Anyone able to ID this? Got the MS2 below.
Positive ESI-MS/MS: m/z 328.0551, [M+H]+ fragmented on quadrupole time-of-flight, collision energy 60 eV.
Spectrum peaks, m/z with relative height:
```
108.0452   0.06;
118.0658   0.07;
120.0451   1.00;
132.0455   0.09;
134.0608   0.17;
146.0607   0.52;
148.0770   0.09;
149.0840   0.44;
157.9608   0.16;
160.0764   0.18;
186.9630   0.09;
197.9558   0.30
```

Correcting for [M+H]+, the parent compound comes out at 328.0551 - 1.0073 = 327.0478 Da.
Elemental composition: C14H18BrNO3, +2.5 ppm, RDBE 6.
Reading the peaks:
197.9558 C7H5BrNO+, loss of C7H14O2
160.0764 C10H10NO+, loss of C4H9BrO2
157.9608 C5H5BrN+, loss of C9H14O3
149.0840 C9H11NO+, loss of C5H8BrO2
146.0607 C9H8NO+, loss of C5H11BrO2
The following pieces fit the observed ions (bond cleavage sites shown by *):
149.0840 *c1ccc2c(c1)OC(C)CN2*
146.0607 *c1ccc2c(c1)OC(C)CN2*
Confirmed: c1c(Br)ccc2c1OC(C)CN2C(=O)COC(C)C (C14H18BrNO3).
